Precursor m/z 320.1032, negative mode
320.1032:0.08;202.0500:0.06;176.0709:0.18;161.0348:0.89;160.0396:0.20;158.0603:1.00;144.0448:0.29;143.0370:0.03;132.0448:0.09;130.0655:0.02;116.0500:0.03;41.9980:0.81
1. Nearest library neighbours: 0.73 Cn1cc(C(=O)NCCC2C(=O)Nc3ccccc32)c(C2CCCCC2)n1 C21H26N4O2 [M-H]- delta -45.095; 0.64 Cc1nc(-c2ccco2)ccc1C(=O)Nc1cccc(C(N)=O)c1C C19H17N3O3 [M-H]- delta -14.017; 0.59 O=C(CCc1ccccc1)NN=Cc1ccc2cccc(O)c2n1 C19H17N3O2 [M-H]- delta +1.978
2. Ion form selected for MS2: [M-H]-
3. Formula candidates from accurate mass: C12H16N7O2P (+0.5 ppm), C10H19N5O5S (-0.7 ppm), C18H15N3O3 (-2.7 ppm), C10H22ClF2N3O2S (+4.8 ppm); 26 CHNOPSFCl formulas within 5 ppm
4. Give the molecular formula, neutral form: C18H15N3O3
5. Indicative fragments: 41.9980 = cyanate
6. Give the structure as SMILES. Cn1c(=O)cc(C(=O)Nc2ccc(C(N)=O)cc2)c2ccccc21
7. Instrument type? Orbitrap ID-X
8. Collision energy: NCE 45%
